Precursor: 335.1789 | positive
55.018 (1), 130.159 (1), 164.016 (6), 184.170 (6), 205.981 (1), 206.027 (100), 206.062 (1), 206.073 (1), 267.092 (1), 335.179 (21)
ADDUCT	[M+H]+
CANDIDATE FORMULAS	C18H26N2O2S (+0.4 ppm), C16H28FO4P (+2.1 ppm), C15H24F6O (-4.5 ppm); 20 CHNOPSFCl formulas within 5 ppm
FORMULA	C18H26N2O2S
FRAGMENTS	206.027 C10H8NO2S+; 184.170 C11H22NO+; 164.016 C8H6NOS+
SMILES	CCCCN(CCCC)C(=O)CCn1c(=O)sc2ccccc21
INSTRUMENT	Orbitrap ID-X
COLLISION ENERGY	NCE 20%
